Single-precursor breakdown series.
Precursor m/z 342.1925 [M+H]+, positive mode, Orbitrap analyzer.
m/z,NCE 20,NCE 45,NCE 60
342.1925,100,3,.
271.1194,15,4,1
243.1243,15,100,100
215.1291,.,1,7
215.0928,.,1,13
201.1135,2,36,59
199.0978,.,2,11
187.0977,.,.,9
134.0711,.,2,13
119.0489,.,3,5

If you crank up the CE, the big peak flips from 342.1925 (C18H24N5O2+) to 243.1243 (C13H15N4O+).
Q: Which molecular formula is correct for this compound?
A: C18H23N5O2
Q: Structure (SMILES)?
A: O=C(C1CN(c2nccn3nc(C4CC4)cc23)CCO1)N1CCCC1
